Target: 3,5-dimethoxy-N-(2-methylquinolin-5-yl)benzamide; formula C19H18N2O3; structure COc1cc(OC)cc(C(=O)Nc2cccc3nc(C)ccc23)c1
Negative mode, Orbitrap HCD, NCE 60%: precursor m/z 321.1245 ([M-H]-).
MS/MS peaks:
# abundant
95.0132, 122.0366
# less abundant
41.9980, 138.0320
